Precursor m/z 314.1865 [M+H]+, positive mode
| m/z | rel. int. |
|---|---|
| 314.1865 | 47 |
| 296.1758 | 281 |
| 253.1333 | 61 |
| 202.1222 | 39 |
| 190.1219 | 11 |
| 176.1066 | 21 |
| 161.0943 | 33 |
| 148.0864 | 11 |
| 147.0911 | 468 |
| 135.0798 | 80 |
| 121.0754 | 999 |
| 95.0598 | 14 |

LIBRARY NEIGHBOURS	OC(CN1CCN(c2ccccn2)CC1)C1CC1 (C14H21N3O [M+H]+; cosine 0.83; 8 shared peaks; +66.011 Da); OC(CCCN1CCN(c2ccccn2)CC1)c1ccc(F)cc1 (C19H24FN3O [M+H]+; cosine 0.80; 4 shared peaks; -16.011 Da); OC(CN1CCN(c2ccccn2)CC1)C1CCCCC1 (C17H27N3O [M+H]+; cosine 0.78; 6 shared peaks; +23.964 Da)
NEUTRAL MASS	313.1790
CANDIDATE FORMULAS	C18H23N3O2 (+0.6 ppm), C12H29Cl2N5 (-2.5 ppm), C15H24FN3O3 (-3.0 ppm), C13H23F4N3O (+4.8 ppm); 13 CHNOPSFCl formulas within 5 ppm
FORMULA	C18H23N3O2
FRAGMENTS	296.1758 C18H22N3O+; 253.1333 C16H17N2O+; 202.1222 C13H16NO+; 161.0943 C9H11N3+; 147.0911 C9H11N2+; 135.0798 C9H11O+; 121.0754 C7H9N2+
NEUTRAL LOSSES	H2O (water) to 296.1758
SMILES	COc1ccc(C(O)CN2CCN(c3ccccn3)CC2)cc1
NAME	1-(4-METHOXYPHENYL)-2-[4-(PYRIDIN-2-YL)PIPERAZIN-1-YL]ETHAN-1-OL
INSTRUMENT	Orbitrap ID-X
COLLISION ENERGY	30% (normalized)
